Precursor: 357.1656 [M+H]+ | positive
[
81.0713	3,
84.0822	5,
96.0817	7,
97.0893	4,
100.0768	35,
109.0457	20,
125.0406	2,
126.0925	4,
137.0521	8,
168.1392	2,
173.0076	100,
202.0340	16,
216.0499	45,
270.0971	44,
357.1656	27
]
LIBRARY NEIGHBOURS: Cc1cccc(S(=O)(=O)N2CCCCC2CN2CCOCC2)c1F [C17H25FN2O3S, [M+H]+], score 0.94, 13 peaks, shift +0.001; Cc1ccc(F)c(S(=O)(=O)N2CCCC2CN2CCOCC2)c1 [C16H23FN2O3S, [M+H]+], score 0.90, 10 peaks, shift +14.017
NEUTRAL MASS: 356.1570
FORMULA: C17H25FN2O3S
DIAGNOSTIC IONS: 109.0457 = fluorobenzyl, 100.0768 = methylene-morpholinium, 84.0822 = tetrahydropyridinium (piperidine type)
SMILES: Cc1cccc(F)c1S(=O)(=O)N1CCCCC1CN1CCOCC1
NAME: 4-{[1-(2-fluoro-6-methylbenzenesulfonyl)piperidin-2-yl]methyl}morpholine
INSTRUMENT: Bruker timsTOF Pro 2
COLLISION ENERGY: 40 eV
